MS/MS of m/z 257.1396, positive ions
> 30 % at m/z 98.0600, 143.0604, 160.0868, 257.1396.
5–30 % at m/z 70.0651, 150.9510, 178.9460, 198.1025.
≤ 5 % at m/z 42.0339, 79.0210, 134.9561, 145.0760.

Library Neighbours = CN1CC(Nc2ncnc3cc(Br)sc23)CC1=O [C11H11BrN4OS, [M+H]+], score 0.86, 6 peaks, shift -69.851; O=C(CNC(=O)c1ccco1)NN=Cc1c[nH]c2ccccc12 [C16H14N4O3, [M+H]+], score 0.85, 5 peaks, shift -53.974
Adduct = [M+H]+
Formula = C14H16N4O
Smiles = Cc1ccc2ncnc(NC3CC(=O)N(C)C3)c2c1
Instrument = Orbitrap ID-X
Collision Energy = NCE 20/30/45/60 merged
